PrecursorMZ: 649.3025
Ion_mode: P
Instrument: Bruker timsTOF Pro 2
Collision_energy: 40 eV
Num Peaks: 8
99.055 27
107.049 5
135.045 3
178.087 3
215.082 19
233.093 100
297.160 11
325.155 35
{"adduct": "[2M+H]+", "formula": "C19H20N2O3", "precursor_ion": "C38H41N4O6+", "fragments": "325.155 C19H21N2O3+, 233.093 C12H13N2O3+, 99.055 C4H7N2O+", "groups": "amide, lactam, phenol, benzene ring, piperazine", "smiles": "Cc1ccccc1C1C(=O)NCCN1C(=O)Cc1cccc(O)c1"}
